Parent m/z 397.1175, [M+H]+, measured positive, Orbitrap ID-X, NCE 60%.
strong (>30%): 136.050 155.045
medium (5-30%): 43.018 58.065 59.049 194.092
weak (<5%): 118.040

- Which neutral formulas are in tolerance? C19H17ClN6O2 (+0.2 ppm), C16H21Cl2F3N4 (+1.7 ppm), C17H16N8O2S (-3.7 ppm), C17H22ClN4O3P (-4.0 ppm), C15H23F2N2O4PS (+4.5 ppm); 94 CHNOPSFCl formulas within 5 ppm
- Molecular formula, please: C19H17ClN6O2
- Parent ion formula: C19H18ClN6O2+
- What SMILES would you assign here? CC(=O)c1cc(C(=O)NC(C)Cn2ccc(-c3ccc(C#N)c(Cl)c3)n2)[nH]n1
